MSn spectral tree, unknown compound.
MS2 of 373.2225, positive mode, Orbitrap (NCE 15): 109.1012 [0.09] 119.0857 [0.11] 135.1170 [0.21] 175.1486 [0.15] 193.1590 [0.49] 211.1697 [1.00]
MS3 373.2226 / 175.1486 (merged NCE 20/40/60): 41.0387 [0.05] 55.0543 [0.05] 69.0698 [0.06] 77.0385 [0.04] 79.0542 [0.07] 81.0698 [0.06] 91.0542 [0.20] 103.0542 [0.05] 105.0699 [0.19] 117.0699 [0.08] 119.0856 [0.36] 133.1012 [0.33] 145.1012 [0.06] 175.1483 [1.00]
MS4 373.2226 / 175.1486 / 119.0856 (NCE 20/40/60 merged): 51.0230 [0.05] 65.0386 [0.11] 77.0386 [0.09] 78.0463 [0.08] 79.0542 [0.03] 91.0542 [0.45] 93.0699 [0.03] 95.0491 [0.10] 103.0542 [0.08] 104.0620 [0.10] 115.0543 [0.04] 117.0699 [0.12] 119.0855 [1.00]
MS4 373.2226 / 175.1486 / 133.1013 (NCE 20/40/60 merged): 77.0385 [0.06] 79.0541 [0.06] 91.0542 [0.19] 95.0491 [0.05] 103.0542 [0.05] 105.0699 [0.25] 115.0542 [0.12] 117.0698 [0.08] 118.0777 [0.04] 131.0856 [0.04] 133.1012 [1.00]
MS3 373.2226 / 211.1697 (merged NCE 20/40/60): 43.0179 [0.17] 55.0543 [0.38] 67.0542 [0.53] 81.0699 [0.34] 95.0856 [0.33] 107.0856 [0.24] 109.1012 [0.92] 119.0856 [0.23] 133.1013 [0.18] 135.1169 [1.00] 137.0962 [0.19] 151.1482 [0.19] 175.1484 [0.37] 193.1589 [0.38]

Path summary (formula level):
C19H33O7+, minus C6H14O7 gives C13H19+, minus C4H8 gives C9H11+
C19H33O7+, minus C6H14O7 gives C13H19+, minus C3H6 gives C10H13+
C19H33O7+, minus C6H10O5 gives C13H23O2+
- What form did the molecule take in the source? [M+H]+
- Composition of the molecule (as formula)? C19H32O7
- What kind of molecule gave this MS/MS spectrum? Fatty acyl glycosides
- 2D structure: CC1=CC(=O)CC(C)(C)C1CCC(C)OC1OC(CO)C(O)C(O)C1O
- Any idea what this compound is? 3,5,5-Trimethyl-4-[3-(beta-D-glucopyranosyloxy)butyl]-2-cyclohexene-1-one
